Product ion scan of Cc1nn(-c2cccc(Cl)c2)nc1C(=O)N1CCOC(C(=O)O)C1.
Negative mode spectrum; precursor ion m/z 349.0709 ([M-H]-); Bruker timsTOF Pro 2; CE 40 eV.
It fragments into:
Abundant (> 30 %) at m/z 135.9968 165.0224 192.0337.
Less abundant (5–30 %) at m/z 125.0049 151.0058.
